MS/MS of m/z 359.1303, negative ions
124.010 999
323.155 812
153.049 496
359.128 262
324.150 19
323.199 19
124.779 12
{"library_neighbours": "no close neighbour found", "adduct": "[M+Cl]-", "formula": "C15H24N4O2S", "fragments": "323.155 C15H23N4O2S-, 153.049 C7H9N2S-, 124.010 C5H4N2S-", "groups": "tertiary amine, urea, thioether, pyridine, morpholine", "smiles": "CCSc1ccc(NC(=O)NC(C)CN2CCOCC2)cn1", "instrument": "Bruker timsTOF Pro 2", "collision_energy": "stepped 20/40/60 eV", "ccs": "272.9"}
